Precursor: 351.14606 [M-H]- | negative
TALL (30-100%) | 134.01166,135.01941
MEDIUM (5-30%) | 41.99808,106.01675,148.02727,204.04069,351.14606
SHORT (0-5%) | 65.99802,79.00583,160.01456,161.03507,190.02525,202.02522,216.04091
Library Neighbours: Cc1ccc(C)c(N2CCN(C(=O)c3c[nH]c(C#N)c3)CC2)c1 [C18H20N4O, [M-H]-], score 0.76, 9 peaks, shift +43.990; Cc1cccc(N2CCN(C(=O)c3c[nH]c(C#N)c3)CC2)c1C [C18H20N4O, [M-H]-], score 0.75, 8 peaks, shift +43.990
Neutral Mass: 352.1535
Candidate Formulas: C15H25FO8 (0.0 ppm), C19H20N4O3 (-0.6 ppm), C11H22ClFN8O2 (-1.4 ppm), C16H21FN4O4 (-3.8 ppm), C19H23ClF2N2 (+4.4 ppm); 28 CHNOPSFCl formulas within 5 ppm
Formula: C19H20N4O3
Fragments: 204.04069 C9H6N3O3-, 135.01941 C6H3N2O2-, 134.01166 C6H2N2O2-, 106.01675 C5H2N2O-, 41.99808 CNO-
Diagnostic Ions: 41.99808 = cyanate
Groups: amide, aniline nitrogen, benzene ring, pyridine, piperazine
Smiles: Cc1cccc(N2CCN(C(=O)c3ccc4oc(=O)[nH]c4n3)CC2)c1C
Name: 5-[4-(2,3-dimethylphenyl)piperazine-1-carbonyl]-2H,3H-[1,3]oxazolo[4,5-b]pyridin-2-one
Instrument: Orbitrap ID-X
Collision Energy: NCE 60
